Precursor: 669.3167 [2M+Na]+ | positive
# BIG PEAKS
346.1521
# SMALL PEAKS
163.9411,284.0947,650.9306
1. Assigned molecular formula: C19H21N3O2
2. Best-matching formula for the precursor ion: C38H42N6NaO4+
3. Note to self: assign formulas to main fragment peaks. 346.1521 C19H21N3NaO2+
4. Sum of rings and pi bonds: 11
5. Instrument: Bruker timsTOF Pro 2
6. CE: stepped 20/40/60 eV
7. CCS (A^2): 274.5
